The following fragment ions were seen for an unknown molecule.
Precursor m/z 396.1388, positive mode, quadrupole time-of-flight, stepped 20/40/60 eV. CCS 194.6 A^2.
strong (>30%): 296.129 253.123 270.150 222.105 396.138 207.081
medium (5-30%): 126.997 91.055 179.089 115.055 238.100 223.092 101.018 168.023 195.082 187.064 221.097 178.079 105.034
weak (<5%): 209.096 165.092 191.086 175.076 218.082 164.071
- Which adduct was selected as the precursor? [M+H]+
- Chemical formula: C21H21N3O3S
- Write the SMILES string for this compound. COc1cc2c(cc1OC)C(c1ccccc1)N(C(=O)Nc1nccs1)CC2
